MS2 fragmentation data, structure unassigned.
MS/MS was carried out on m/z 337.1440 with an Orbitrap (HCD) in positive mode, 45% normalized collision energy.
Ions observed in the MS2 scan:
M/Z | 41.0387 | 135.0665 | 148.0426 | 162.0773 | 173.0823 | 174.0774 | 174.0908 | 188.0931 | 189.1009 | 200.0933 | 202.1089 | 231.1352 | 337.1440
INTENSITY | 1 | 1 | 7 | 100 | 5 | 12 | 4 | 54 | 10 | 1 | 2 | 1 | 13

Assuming [M+H]+, what neutral mass results? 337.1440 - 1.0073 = 336.1367 Da.
Mass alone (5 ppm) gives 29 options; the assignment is C14H20N6O2S, error -0.4 ppm, RDBE 8.
Main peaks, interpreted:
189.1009 C9H11N5+, loss of C5H10NO2S
188.0931 C9H10N5+, loss of C5H11NO2S
174.0774 C8H8N5+, loss of C6H13NO2S
162.0773 C7H8N5+, loss of C7H13NO2S
148.0426 C5H10NO2S+, loss of C9H11N5
Observed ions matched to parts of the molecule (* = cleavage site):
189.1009 *C1CN(c2ncnc3ncn(C)c23)C1
188.0931 *C1CN(c2ncnc3ncn(C)c23)C1
148.0426 *CN(C)S(=O)(=O)C1CC1
Taken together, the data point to CN(CC1CN(c2ncnc3ncn(C)c23)C1)S(=O)(=O)C1CC1 (C14H20N6O2S).
